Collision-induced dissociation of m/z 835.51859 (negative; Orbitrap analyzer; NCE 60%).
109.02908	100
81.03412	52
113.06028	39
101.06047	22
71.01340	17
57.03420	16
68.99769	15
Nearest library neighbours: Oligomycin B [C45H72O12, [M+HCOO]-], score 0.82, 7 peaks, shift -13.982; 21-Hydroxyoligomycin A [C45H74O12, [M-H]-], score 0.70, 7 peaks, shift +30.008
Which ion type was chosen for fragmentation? [M+HCOO]-
Which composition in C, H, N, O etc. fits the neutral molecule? C45H74O11
What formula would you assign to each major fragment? 113.06028 C6H9O2-; 109.02908 C6H5O2-; 81.03412 C5H5O-
Structure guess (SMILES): CCC1C=CC=CCC(C)C(O)C(C)(O)C(=O)C(C)C(O)C(C)C(=O)C(C)C(O)C(C)C=CC(=O)OC2C(C)C(CC1)OC1(CCC(C)C(CC(C)O)O1)C2C
Identify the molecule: Oligomycin A
